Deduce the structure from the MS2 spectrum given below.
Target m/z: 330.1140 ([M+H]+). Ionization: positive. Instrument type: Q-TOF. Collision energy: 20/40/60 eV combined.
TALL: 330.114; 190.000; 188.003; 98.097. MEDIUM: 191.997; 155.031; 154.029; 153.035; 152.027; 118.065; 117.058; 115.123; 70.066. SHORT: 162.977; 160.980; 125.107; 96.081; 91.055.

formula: C15H21Cl2N3O
smiles: CC(Nc1ccc(Cl)cc1Cl)C(=O)NC1CCN(C)CC1
